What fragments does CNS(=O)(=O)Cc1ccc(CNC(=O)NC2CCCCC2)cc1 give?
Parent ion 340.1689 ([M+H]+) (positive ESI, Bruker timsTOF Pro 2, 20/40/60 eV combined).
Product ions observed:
340.1692 (13), 245.1654 (100), 222.0857 (61), 214.0047 (4), 198.0591 (4), 191.0435 (64), 165.0646 (9), 163.0875 (9), 146.0605 (12), 121.0655 (13), 120.0816 (70), 104.0627 (26), 103.0551 (31), 100.1130 (11), 93.0705 (30), 91.0549 (20), 79.0551 (4), 78.0470 (4), 77.0391 (18)
Ion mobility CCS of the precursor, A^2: 176.7
